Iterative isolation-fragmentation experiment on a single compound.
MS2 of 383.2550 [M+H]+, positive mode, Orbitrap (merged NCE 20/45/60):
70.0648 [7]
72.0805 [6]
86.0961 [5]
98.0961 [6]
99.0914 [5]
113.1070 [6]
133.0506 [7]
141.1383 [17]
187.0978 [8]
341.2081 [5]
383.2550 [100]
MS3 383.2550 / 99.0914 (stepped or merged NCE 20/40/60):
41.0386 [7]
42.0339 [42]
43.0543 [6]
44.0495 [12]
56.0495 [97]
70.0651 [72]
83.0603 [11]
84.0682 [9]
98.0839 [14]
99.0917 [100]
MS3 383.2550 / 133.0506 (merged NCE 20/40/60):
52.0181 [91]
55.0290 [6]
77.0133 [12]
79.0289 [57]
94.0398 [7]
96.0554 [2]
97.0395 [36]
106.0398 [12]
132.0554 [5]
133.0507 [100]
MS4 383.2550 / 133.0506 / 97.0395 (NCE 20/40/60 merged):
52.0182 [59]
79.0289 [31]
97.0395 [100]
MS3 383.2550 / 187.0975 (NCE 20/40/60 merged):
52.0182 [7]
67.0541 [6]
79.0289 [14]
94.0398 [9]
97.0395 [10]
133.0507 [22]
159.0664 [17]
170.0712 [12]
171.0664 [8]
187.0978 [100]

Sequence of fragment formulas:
C21H31N6O+, minus C16H20N4O gives C5H11N2+
C21H31N6O+, minus C15H26N2O gives C6H5N4+
C21H31N6O+, minus C11H20N2O gives C10H11N4+
{"formula": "C21H30N6O", "smiles": "CC(C)N1CCN(CC#CCOC2CCN(c3nccnc3C#N)CC2)CC1"}
